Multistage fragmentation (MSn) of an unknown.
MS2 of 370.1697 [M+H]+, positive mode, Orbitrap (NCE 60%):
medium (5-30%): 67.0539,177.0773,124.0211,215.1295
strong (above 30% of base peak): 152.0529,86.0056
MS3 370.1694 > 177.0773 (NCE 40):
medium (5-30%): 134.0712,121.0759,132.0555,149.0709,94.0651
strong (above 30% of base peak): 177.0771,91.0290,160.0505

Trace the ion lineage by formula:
C19H24N5OS+ -(C11H15NS)-> C8H9N4O+
Question: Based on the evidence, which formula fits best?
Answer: C19H23N5OS
Question: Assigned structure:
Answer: c12nc(C)cc(C(=O)NC3(c4nccs4)CCCC3)c1cnn2C(C)C
